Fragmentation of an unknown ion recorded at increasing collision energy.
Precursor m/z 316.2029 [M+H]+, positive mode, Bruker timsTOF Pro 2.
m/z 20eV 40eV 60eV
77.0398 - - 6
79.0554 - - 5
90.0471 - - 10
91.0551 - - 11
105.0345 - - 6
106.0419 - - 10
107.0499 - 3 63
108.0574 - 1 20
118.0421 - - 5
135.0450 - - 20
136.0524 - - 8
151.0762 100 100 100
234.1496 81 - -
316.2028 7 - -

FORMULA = C18H25N3O2
SMILES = COc1ccc(CN2CCCC2Cn2ccnc2C)cc1OC
NAME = 1-({1-[(3,4-dimethoxyphenyl)methyl]pyrrolidin-2-yl}methyl)-2-methyl-1H-imidazole
